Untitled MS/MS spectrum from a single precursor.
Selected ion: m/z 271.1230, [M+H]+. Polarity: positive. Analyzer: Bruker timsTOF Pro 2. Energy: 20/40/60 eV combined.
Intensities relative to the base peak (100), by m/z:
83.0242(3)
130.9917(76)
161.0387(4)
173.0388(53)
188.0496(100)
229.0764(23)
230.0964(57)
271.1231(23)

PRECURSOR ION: C11H19N4O2S+
FORMULA: C11H18N4O2S
GROUPS: nitrile; sulfonamide; pyrazole
SMILES: CCN(CCC#N)S(=O)(=O)c1cnn(C(C)C)c1
